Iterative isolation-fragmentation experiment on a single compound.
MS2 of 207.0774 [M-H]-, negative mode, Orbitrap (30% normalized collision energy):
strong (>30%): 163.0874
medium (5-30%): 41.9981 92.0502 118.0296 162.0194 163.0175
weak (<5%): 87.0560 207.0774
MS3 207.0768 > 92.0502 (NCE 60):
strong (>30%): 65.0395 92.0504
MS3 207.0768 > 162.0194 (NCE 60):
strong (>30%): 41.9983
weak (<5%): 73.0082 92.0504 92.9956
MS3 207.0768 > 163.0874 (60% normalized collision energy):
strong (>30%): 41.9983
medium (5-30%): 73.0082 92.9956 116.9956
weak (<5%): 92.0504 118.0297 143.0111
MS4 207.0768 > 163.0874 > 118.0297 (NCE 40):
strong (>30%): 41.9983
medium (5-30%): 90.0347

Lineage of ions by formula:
C10H11N2O3- -(C4H5NO3)-> C6H6N-
C10H11N2O3- -(C2H7N)-> C8H4NO3-
C10H11N2O3- -(CO2)-> C9H11N2O- -(C2H7N)-> C7H4NO-
1. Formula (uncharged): C10H12N2O3
2. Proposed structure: c1(NC(=O)N(C)C)cccc(C(=O)O)c1
